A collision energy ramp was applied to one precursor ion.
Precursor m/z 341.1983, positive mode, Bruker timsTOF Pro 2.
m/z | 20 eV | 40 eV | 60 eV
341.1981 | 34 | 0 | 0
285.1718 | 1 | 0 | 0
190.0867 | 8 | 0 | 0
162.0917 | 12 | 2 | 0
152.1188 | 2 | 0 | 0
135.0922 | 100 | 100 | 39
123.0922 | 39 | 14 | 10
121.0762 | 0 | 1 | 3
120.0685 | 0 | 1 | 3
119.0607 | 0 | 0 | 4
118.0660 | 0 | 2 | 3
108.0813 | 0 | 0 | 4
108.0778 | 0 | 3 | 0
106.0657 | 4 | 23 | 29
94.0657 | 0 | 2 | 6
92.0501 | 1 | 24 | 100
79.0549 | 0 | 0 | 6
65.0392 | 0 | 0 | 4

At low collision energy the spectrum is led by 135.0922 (C8H11N2+); at high energy, 92.0501 (C6H6N+) takes over.
Question: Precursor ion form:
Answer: [M+H]+
Question: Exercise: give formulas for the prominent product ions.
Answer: 162.0917 C10H12NO+; 135.0922 C8H11N2+; 123.0922 C7H11N2+; 106.0657 C7H8N+; 92.0501 C6H6N+
Question: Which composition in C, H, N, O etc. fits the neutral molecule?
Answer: C19H24N4O2
Question: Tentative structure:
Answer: CCC(=O)NC(C(=O)NCc1cccnc1N(C)C)c1ccccc1
Question: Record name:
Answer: N-[({[2-(dimethylamino)pyridin-3-yl]methyl}carbamoyl)(phenyl)methyl]propanamide
